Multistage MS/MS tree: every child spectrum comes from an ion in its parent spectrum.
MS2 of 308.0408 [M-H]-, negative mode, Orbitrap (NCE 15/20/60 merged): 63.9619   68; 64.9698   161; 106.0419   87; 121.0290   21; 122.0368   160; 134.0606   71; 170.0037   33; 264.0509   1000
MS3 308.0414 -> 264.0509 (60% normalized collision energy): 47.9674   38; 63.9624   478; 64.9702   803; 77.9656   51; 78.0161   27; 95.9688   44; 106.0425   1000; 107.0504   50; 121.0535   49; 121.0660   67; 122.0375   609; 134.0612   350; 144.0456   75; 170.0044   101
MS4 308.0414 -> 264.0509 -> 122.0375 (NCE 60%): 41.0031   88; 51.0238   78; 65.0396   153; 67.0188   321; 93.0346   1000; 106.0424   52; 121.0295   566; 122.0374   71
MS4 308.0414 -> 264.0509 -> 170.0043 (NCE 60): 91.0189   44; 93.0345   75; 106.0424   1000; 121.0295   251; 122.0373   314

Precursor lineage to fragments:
C11H12F2NO5S- -(CO2)-> C10H12F2NO3S- -(C3H6F2NOS)-> C7H6O2-
1. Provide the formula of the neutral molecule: C11H13F2NO5S
2. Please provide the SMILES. COc1ccc(S(=O)(=O)NCC(F)F)c(CC(=O)O)c1
